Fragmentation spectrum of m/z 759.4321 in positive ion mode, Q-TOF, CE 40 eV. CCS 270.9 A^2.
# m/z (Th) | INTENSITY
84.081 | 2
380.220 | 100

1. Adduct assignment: [2M+H]+
2. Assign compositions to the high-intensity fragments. 380.220 C20H26N7O+
3. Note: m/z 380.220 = C20H26N7O+
4. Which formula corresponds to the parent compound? C20H25N7O
5. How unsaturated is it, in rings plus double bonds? 12
6. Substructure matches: amide; tertiary amine; benzene ring; piperazine; pyrrolidine
7. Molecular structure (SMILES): Cc1nnc2c3ccccc3c(N3CCN(C(=O)CN4CCCC4)CC3)nn12
8. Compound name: 1-(4-{3-methyl-[1,2,4]triazolo[3,4-a]phthalazin-6-yl}piperazin-1-yl)-2-(pyrrolidin-1-yl)ethan-1-one
